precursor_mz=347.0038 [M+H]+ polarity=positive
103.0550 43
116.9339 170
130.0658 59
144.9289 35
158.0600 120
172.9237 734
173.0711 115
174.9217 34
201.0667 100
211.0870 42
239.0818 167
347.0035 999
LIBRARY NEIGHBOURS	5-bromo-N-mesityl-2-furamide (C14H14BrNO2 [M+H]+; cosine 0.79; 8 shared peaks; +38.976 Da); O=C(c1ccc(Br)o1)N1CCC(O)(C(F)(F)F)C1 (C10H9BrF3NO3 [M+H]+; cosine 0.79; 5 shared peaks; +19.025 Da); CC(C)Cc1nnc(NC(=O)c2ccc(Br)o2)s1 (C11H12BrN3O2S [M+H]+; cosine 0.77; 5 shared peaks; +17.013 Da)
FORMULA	C15H11BrN2O3
FRAGMENTS	239.0818 C14H11N2O2+, 173.0711 C10H9N2O+, 172.9237 C5H2BrO2+, 158.0600 C10H8NO+, 116.9339 C3H2Br+
SMILES	Cc1ccc(-c2ncco2)cc1NC(=O)c1ccc(Br)o1
INSTRUMENT	Bruker timsTOF Pro 2
COLLISION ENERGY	stepped 20/40/60 eV
CCS	174.4
